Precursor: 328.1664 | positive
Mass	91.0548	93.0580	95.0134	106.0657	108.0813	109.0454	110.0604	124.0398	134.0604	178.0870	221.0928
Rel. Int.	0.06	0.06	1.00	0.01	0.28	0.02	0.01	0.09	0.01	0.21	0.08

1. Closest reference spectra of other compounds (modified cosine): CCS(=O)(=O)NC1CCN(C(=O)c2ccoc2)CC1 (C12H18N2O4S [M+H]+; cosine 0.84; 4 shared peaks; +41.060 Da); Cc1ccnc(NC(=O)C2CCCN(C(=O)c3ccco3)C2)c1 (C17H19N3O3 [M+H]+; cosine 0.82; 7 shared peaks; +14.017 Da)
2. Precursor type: [M+H]+
3. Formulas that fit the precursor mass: C18H21N3O3 (+2.5 ppm), C12H23F2N3O5 (-4.4 ppm), C14H27ClFNO4 (-6.5 ppm), C18H24ClF2N (+7.9 ppm), C11H26FN5OS2 (+8.7 ppm); 36 CHNOPSFCl formulas within 10 ppm
4. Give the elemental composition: C18H21N3O3
5. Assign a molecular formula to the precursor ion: C18H22N3O3+
6. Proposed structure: Cc1cccc(NC(=O)NC2CCN(C(=O)c3ccco3)CC2)c1
7. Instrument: Bruker timsTOF Pro 2
8. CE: 40 eV
9. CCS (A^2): 178.3
